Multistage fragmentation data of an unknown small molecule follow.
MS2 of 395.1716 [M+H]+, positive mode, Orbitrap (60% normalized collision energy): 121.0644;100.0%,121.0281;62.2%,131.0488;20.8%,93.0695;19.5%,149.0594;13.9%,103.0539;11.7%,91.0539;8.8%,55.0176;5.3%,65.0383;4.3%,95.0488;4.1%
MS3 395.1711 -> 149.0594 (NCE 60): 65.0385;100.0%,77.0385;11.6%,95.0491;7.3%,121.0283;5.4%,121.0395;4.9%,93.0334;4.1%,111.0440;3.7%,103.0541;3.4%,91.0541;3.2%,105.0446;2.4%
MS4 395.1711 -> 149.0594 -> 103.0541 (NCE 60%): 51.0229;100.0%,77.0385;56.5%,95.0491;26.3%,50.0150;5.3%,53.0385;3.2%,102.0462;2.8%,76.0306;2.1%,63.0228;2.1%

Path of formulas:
C21H23N4O4+ -(C12H14N4O2)-> C9H9O2+ -(CH2O2)-> C8H7+
formula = C21H22N4O4
smiles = CCOc1ccccc1C(=O)N1CCC(n2c(=O)[nH]c3ncccc3c2=O)CC1
